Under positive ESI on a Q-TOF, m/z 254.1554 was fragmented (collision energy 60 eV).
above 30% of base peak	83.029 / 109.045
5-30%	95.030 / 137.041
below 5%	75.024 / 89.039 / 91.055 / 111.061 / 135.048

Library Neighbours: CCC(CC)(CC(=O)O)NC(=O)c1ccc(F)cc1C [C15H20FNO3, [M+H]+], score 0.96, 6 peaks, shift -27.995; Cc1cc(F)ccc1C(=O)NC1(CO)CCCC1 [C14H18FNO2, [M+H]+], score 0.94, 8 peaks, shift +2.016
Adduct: [M+H]+
Formula: C14H20FNO2
Precursor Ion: C14H21FNO2+
Rdbe: 5
Name: 4-fluoro-N-(1-hydroxy-2-methylpentan-2-yl)-2-methylbenzamide
Smiles: CCCC(C)(CO)NC(=O)c1ccc(F)cc1C
